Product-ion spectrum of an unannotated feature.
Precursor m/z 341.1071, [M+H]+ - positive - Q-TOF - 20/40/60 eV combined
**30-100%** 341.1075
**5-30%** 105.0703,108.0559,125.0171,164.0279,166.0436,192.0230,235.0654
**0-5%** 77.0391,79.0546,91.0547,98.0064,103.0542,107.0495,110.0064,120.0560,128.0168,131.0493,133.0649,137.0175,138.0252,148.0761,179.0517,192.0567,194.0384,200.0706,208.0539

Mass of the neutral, [M+H]+ basis: 341.1071 - 1.0073 = 340.0998 Da
Neutral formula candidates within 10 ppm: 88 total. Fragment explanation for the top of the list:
C10H16N10S2 -0.8 ppm, 99%
C17H16N4O2S +1.3 ppm, 100%
C16H18ClFN2O3 +2.4 ppm, 100%
C15H21N2O3PS -3.6 ppm, 100%
C16H21ClN2O2S -4.1 ppm, 100%
Tied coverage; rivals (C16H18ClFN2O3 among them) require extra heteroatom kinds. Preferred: C17H16N4O2S, +1.3 ppm, RDBE 12.
Product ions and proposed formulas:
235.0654 C10H11N4OS+, loss of C7H6O
192.0230 C8H6N3OS+, loss of C9H11NO
164.0279 C7H6N3S+, loss of C10H11NO2
125.0171 C5H5N2S+, loss of C12H12N2O2
105.0703 C8H9+, loss of C9H8N4O2S
Product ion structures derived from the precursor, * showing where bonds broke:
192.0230 *C(=O)c1cnc(-c2cnn(C)c2)s1
164.0279 *c1cnc(-c2cnn(C)c2)s1
So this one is 4-[2-(1-methyl-1H-pyrazol-4-yl)-1,3-thiazole-5-carbonyl]-2,3,4,5-tetrahydro-1,4-benzoxazepine, C17H16N4O2S, with SMILES Cn1cc(-c2ncc(C(=O)N3CCOc4ccccc4C3)s2)cn1.
